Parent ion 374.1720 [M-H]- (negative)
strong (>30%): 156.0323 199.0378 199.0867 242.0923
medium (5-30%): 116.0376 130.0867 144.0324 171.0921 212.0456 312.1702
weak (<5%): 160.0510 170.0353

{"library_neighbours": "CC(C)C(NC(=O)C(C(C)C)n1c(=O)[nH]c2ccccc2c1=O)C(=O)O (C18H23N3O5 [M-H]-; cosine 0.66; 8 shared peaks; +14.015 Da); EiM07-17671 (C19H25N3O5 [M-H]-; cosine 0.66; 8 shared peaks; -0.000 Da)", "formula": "C19H25N3O5", "fragments": "242.0923 C13H12N3O2-, 199.0867 C12H11N2O-, 156.0323 C9H4N2O-, 144.0324 C8H4N2O-, 130.0867 C6H12NO2-", "class": "Organic acids and derivatives / Carboxylic acids and derivatives", "smiles": "CC(C)CC(NC(=O)C(C(C)C)n1c(=O)[nH]c2ccccc2c1=O)C(=O)O", "name": "EiM07-17670", "instrument": "Orbitrap ID-X, MSn scans merged into one pseudo-MS2", "collision_energy": "NCE 20/30/40/60 merged"}
